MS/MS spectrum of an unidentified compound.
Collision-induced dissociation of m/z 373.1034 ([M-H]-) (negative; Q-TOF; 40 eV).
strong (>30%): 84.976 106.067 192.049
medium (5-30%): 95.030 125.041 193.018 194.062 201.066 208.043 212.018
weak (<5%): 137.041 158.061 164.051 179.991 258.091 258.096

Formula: C19H19FN2O3S
Smiles: COc1ccc(F)cc1C(=O)N1CSCC1C(=O)Nc1cccc(C)c1
